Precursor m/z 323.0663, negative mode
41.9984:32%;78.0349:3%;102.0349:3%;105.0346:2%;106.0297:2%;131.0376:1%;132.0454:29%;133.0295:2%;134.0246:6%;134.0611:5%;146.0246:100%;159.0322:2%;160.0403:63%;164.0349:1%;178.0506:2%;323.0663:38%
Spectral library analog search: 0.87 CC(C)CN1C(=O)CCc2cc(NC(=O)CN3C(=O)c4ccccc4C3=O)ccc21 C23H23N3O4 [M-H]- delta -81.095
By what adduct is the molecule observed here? [M-H]-
Which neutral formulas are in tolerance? C12H21ClN2O2S2 (+0.9 ppm), C8H11F3N8OS (+2.2 ppm), C9H13F5N2O5 (-2.7 ppm), C17H12N2O5 (-3.2 ppm), C7H13ClF4N6O2 (+3.4 ppm); 43 CHNOPSFCl formulas within 5 ppm
What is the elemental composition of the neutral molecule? C17H12N2O5
Peak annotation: 160.0403 C9H6NO2-, 146.0246 C8H4NO2-, 134.0246 C7H4NO2-, 132.0454 C8H6NO-, 41.9984 CNO-
Substructure-indicative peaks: 41.9984 = cyanate
Rings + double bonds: 13
SMILES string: O=C(CN1C(=O)c2ccccc2C1=O)Nc1ccc2c(c1)OCO2
Which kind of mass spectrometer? Orbitrap ID-X, MSn scans merged into one pseudo-MS2
CE: NCE 20/30/40/60 merged
